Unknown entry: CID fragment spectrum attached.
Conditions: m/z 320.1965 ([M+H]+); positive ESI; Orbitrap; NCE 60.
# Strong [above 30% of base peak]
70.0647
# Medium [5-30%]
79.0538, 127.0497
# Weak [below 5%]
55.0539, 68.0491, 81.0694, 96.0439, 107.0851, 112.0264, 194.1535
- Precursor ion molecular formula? C17H26N3O3+
- Main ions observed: 194.1535 C12H20NO+, 127.0497 C5H7N2O2+, 96.0439 C5H6NO+, 79.0538 C6H7+, 70.0647 C4H8N+
- Anything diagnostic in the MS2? 70.0647 = pyrrolinium (proline/pyrrolidine immonium)
- Formula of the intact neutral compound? C17H25N3O3
- Connectivity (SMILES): COc1nccnc1OC1CCN(C(=O)CCC2CCCC2)C1
